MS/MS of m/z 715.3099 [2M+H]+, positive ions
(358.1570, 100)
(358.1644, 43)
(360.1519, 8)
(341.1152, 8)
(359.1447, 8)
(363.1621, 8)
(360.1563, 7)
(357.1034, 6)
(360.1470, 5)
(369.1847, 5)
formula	C19H23N3O2S
instrument	Bruker timsTOF Pro 2
collision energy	20 eV
ccs	264.8
